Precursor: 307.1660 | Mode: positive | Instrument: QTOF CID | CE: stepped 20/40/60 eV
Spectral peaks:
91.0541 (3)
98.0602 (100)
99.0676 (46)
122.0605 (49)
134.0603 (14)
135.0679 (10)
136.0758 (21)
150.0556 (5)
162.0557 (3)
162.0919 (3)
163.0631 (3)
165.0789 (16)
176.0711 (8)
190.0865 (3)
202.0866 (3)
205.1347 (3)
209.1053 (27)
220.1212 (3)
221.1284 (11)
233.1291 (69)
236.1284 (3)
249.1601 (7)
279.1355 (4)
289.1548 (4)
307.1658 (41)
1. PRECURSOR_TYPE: [M+H]+
2. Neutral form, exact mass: 306.1580
3. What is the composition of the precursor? C16H23N2O4+
4. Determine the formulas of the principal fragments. 233.1291 C13H17N2O2+, 136.0758 C8H10NO+, 122.0605 C7H8NO+, 99.0676 C5H9NO+, 98.0602 C5H8NO+
5. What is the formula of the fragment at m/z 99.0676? C5H9NO+
6. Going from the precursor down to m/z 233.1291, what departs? C3H6O2
7. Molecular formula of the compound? C16H22N2O4
8. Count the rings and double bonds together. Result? 7
9. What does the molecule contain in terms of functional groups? amide; lactam; benzene ring
10. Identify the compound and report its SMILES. CCOCC(=O)Nc1ccc(OC2CCN(C)C2=O)cc1C
